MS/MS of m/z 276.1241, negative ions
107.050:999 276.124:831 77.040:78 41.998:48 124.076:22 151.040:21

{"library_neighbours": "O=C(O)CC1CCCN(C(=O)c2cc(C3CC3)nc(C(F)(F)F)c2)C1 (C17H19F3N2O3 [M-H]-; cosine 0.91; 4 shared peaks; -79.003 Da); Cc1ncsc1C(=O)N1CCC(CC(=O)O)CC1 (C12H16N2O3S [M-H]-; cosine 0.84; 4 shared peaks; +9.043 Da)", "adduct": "[M-H]-", "neutral_mass": "277.1314", "candidate_formulas": "C15H19NO4 (-0.1 ppm), C13H21F2NOS (+0.7 ppm), C9H20N5O3P (+3.6 ppm), C8H16F5N5 (-4.4 ppm), C16H15N5 (-4.9 ppm); 10 CHNOPSFCl formulas within 5 ppm", "formula": "C15H19NO4", "fragments": "107.050 C7H7O-; 77.040 C6H5-; 41.998 CNO-", "rdbe": "7", "smiles": "CC1CCC(C(=O)O)CN1C(=O)OCc1ccccc1", "instrument": "Orbitrap ID-X, MSn scans merged into one pseudo-MS2", "collision_energy": "NCE 20/30/40/60 merged"}
